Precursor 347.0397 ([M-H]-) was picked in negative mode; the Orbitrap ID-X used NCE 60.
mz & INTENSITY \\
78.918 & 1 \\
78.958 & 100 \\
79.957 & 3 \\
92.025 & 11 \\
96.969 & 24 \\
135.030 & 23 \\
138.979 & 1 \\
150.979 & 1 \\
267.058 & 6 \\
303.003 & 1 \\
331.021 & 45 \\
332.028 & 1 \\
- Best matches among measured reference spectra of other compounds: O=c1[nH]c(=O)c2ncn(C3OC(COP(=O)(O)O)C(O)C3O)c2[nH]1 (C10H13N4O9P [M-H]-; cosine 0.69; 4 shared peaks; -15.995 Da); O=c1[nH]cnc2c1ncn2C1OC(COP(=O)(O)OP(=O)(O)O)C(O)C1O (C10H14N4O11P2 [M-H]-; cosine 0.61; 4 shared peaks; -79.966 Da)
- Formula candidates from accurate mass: C10H13N4O8P (-0.4 ppm), C10H21O7PS2 (+1.0 ppm), C8H13ClF3N6O2P (-2.4 ppm), C10H16ClF6O2P (-3.1 ppm), C18H15ClFO2P (-3.6 ppm); 71 CHNOPSFCl formulas within 5 ppm
- Which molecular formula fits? C10H13N4O8P
- From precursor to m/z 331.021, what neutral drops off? H2N
- Predicted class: Purine ribonucleotides
- Resolved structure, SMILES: c12ncn(C3OC(COP(=O)(O)O)C(O)C3O)c1[nH]cnc2=O
- What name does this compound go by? IMP
